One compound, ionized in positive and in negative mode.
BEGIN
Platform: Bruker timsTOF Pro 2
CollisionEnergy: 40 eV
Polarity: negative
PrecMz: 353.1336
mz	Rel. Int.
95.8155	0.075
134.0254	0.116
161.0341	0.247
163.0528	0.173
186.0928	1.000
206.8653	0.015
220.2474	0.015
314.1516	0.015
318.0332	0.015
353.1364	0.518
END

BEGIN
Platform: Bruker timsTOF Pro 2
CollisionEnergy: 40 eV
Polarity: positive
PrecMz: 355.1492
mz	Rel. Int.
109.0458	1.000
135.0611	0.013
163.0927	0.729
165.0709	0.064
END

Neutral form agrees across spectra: 354.1409 from 353.1336 as [M-H]-; 354.1419 from 355.1492 as [M+H]+.
{"formula": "C17H23FN2O3S", "fragments": "from the [M+H]+ precursor, 165.0709 C10H10FO+, 163.0927 C11H12F+, 109.0458 C7H6F+", "smiles": "C1CCCC1(C(=O)N1CCC(NS(C)(=O)=O)C1)c1ccccc1F"}
